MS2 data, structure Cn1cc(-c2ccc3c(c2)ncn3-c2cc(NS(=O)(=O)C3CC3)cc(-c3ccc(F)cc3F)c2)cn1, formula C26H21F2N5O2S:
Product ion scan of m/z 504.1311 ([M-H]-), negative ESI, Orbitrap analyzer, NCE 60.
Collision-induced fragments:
idx,MZ,int,assignment
1,197.0824,58,
2,380.1304,14,C23H15FN5-
3,385.1136,12,
4,398.1212,15,
5,399.1295,6,
6,400.1363,100,C23H16F2N5-
